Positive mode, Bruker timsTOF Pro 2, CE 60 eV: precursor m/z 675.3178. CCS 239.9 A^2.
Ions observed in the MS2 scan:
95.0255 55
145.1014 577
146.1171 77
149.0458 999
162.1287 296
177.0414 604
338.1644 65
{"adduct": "[2M+H]+", "formula": "C18H19N5O2", "fragments": "177.0414 C7H5N4O2+; 162.1287 C11H16N+; 149.0458 C6H5N4O+; 145.1014 C11H13+", "smiles": "Cc1ccccc1C1CCCN1C(=O)Cn1ncn2nccc2c1=O", "name": "5-{2-[2-(2-methylphenyl)pyrrolidin-1-yl]-2-oxoethyl}-4H,5H-pyrazolo[1,5-d][1,2,4]triazin-4-one"}
